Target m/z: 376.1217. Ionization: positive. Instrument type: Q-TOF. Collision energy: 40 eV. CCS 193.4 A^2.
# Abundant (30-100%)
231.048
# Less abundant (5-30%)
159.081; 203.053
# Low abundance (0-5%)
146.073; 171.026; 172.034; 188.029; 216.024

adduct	[M+H]+
formula	C19H21NO5S
groups	carboxylic acid; amide; methoxy; benzene ring; morpholine; thiophene
smiles	COc1ccc(-c2cc(C(=O)N3CC(C)OC(C(=O)O)C3)sc2C)cc1
name	rac-(2R,6S)-4-[4-(4-methoxyphenyl)-5-methylthiophene-2-carbonyl]-6-methylmorpholine-2-carboxylic acid
